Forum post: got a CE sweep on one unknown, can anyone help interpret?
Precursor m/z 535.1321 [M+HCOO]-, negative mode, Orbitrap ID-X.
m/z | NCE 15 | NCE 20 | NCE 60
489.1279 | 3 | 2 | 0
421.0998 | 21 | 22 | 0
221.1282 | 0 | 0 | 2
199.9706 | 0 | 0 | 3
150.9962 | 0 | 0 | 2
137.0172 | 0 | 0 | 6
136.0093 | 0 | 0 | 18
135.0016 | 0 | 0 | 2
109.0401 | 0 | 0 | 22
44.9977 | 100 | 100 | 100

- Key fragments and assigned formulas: 421.0998 C18H21N4O4S2-, 136.0093 C6H4N2S-, 109.0401 C5H5N2O-
- Suggest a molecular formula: C22H26N4O5S2
- Any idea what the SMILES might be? Cc1ccc(CNC(=O)C2CCN(S(=O)(=O)c3cc(-c4noc(C5CC5)n4)sc3C)CC2)o1
